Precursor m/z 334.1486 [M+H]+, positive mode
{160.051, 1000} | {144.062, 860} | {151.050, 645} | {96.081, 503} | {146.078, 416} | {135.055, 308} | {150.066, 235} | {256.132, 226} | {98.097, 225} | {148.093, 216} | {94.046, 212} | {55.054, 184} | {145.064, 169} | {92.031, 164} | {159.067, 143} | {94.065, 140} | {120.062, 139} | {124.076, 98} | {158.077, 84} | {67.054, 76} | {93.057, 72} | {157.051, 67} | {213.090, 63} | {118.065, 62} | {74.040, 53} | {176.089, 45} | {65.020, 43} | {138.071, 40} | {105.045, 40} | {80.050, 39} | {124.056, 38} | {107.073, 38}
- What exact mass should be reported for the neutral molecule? 333.1401
- Candidate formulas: C8H19ClF3N9 (+2.8 ppm), C16H17F2N5O (+3.6 ppm), C18H23NO3S (+4.4 ppm), C10H20ClN9O2 (-4.6 ppm); 23 CHNOPSFCl formulas within 5 ppm
- Which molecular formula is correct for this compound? C16H17F2N5O
- Can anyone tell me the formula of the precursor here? C16H18F2N5O+
- Predicted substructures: tertiary amine, pyridine, piperidine, imidazole
- Structure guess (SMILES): FC(F)CN1CCC(c2nc(-c3ccn4cncc4c3)no2)CC1
- Instrument: Orbitrap ID-X
- Which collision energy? 60% (normalized)
